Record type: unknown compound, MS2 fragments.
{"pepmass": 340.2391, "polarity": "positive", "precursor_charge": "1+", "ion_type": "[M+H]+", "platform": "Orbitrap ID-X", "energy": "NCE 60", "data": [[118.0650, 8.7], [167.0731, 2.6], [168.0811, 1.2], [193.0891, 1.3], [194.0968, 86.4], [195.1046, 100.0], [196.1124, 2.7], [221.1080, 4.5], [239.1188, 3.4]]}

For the [M+H]+ case the neutral comes to 340.2391 - 1.0073 = 339.2318 Da.
5 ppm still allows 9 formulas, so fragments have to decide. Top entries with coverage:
C21H29N3O +2.2 ppm, 98%
C11H27F2N9O +3.4 ppm, 43%
C13H33N5O3S +4.2 ppm, 92%
Given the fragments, C21H29N3O is the most plausible formula (+2.2 ppm; RDBE 9).
Subformula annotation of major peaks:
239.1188 C15H15N2O+, loss of C6H15N
221.1080 C15H13N2+, loss of C6H17NO
195.1046 C14H13N+, loss of C7H17N2O
194.0968 C14H12N+, loss of C7H18N2O
118.0650 C8H8N+, loss of C13H22N2O
The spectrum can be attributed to disopyramide, C21H29N3O, CC(C)N(CCC(C(N)=O)(c1ccccc1)c1ccccn1)C(C)C.
FYI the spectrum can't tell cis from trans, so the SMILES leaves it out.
